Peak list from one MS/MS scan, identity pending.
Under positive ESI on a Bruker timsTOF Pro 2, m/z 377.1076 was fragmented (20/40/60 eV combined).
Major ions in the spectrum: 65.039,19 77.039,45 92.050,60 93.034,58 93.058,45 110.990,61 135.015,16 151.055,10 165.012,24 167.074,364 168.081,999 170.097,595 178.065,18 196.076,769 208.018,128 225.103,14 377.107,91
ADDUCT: [M+H]+
PRECURSOR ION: C20H17N4O2S+
FRAGMENTS: 208.018 C8H6N3O2S+, 196.076 C13H10NO+, 170.097 C12H12N+, 168.081 C12H10N+, 167.074 C12H9N+, 93.058 C6H7N+, 92.050 C6H6N+, 77.039 C6H5+
FORMULA: C20H16N4O2S
SMILES: O=C(NCc1noc(-c2cccs2)n1)N(c1ccccc1)c1ccccc1
